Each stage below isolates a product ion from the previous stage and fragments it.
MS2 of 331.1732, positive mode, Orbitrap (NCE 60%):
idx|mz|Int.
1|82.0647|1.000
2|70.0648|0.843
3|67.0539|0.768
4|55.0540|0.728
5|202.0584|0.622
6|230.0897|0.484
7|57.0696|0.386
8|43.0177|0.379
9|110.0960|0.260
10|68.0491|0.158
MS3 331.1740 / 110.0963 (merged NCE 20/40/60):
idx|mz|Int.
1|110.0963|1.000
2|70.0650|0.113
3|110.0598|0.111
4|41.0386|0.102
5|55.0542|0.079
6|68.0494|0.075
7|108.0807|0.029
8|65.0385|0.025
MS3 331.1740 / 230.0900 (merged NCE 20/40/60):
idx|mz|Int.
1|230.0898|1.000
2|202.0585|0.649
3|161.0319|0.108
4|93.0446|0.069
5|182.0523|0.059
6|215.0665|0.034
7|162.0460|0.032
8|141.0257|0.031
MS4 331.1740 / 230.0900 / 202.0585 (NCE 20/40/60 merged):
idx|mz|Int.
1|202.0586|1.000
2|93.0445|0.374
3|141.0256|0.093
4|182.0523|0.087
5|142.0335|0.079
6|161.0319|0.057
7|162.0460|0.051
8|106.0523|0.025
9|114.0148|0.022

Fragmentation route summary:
C15H22F3N4O+, minus C8H10F3N3O gives C7H12N+
C15H22F3N4O+, minus C5H11NO gives C10H11F3N3+, minus C2H4 gives C8H7F3N3+
adduct	[M+H]+
formula	C15H21F3N4O
smiles	Cc1nc(NC2CCN(C3CCOCC3)C2)cc(C(F)(F)F)n1
name	2-methyl-N-[1-(oxan-4-yl)pyrrolidin-3-yl]-6-(trifluoromethyl)pyrimidin-4-amine
